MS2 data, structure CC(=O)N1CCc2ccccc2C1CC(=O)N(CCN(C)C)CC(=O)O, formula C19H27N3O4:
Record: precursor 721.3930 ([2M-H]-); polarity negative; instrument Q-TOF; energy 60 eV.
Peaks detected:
Big peaks: 145.098
Mid-size peaks: 143.050; 143.119; 245.166; 316.203; 360.192
Small peaks: 145.066; 186.093
Collision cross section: 266.2
